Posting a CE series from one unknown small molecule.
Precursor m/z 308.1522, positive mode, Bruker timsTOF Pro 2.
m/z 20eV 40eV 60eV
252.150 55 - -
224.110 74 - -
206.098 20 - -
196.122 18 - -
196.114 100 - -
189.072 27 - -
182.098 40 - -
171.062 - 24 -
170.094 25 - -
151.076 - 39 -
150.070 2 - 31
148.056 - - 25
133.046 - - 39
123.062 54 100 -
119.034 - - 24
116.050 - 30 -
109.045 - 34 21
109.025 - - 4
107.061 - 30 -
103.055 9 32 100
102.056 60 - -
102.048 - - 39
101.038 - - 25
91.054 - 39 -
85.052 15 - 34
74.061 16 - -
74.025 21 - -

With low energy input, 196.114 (C11H15FNO+) is the prominent product ion; with high energy input, 103.055 (C8H7+) is.
ADDUCT	[M+H]+
FORMULA	C14H18FN5O2
SMILES	Cc1nnnn1C(Cc1ccc(F)cc1)C(=O)NCCCO
NAME	3-(4-fluorophenyl)-N-(3-hydroxypropyl)-2-(5-methyl-1H-1,2,3,4-tetrazol-1-yl)propanamide
